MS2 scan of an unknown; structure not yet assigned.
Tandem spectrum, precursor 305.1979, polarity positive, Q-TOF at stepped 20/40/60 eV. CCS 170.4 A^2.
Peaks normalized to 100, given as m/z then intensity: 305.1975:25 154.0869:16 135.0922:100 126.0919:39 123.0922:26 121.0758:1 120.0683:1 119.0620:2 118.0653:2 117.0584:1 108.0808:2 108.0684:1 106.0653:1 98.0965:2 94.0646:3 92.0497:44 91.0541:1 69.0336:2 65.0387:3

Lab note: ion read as [M+H]+, so M = 305.1979 - 1.0073 = 304.1906 Da.
Within 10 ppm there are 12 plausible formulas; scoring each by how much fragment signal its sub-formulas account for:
C9H24N10S 0.0 ppm, 98%
C16H24N4O2 +2.3 ppm, 100%
C11H25ClN8 +5.1 ppm, 39%
C9H21FN10O +7.4 ppm, 99%
C11H22F2N8 -9.6 ppm, 92%
Formula C16H24N4O2 matches the most product ion signal (+2.3 ppm, 7 rings plus double bonds).
Taking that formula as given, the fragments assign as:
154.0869 C8H12NO2+, loss of C8H13N3
135.0922 C8H11N2+, loss of C8H14N2O2
126.0919 C7H12NO+, loss of C9H13N3O
123.0922 C7H11N2+, loss of C9H14N2O2
92.0497 C6H6N+, loss of C10H19N3O2
65.0387 C5H5+, loss of C11H20N4O2
Explained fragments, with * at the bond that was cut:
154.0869 *C(=O)C(CC)N1CCCC1=O
135.0922 *Cc1cccnc1N(C)C
126.0919 *C(CC)N1CCCC1=O
123.0922 *c1cccnc1N(C)C
The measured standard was N-{[2-(dimethylamino)pyridin-3-yl]methyl}-2-(2-oxopyrrolidin-1-yl)butanamide (C16H24N4O2), SMILES CCC(C(=O)NCc1cccnc1N(C)C)N1CCCC1=O.
